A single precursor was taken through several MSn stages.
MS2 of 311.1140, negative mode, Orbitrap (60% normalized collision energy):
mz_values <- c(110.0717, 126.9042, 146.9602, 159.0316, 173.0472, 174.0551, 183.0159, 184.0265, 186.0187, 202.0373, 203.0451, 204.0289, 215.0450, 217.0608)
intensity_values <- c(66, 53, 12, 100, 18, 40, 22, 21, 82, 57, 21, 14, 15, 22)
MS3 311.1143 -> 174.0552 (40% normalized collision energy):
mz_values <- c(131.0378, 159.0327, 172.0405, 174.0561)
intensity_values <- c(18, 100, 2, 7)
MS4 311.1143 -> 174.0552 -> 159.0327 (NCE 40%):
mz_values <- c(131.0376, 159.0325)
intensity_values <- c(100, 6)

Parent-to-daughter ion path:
C16H15N4O3- -(C6H7N3O)-> C10H8NO2- -(CH3)-> C9H5NO2-
Q: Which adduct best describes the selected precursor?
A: [M-H]-
Q: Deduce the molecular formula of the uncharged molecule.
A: C16H16N4O3
Q: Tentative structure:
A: COc1ccc2c(=O)c(C(=O)NCCc3cnc[nH]3)c[nH]c2c1
